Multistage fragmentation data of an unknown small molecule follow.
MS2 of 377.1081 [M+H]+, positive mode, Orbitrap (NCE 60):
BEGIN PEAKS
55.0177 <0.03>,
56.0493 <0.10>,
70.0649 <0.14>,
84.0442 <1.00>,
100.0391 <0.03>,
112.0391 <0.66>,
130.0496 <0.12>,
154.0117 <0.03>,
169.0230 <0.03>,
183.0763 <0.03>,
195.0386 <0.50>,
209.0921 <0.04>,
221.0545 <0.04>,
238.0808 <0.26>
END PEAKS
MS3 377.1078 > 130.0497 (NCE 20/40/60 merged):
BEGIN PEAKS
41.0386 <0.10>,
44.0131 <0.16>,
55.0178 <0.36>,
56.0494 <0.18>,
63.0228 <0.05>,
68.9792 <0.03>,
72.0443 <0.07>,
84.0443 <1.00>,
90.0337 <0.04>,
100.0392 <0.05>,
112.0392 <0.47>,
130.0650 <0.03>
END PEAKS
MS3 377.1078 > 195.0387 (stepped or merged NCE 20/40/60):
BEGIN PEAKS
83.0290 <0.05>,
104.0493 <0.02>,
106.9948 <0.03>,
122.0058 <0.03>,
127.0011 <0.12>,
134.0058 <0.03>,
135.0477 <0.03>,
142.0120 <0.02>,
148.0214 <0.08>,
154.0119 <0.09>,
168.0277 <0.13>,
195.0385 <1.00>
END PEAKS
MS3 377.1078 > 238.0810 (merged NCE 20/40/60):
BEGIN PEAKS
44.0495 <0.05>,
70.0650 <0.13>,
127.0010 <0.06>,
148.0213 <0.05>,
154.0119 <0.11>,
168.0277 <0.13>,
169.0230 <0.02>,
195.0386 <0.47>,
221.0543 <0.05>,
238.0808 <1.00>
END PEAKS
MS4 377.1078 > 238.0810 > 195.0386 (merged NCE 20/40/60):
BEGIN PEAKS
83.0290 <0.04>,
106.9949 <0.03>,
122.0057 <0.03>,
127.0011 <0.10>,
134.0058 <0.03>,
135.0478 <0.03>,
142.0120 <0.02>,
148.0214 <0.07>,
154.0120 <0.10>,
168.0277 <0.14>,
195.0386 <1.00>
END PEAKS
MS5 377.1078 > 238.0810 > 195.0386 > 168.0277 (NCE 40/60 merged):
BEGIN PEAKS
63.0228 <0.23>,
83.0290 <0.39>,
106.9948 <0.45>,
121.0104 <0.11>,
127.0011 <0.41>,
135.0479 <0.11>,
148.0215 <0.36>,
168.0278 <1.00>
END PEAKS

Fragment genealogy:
C17H18FN4O3S+ -(C8H10N2O3)-> C9H8FN2S+
C17H18FN4O3S+ -(C6H5NO3)-> C11H13FN3S+ -(C2H5N)-> C9H8FN2S+ -(CHN)-> C8H7FNS+
1. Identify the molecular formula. C17H17FN4O3S
2. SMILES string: O=C(CN1C(=O)CCC1=O)N1CCN(c2nc3c(F)cccc3s2)CC1
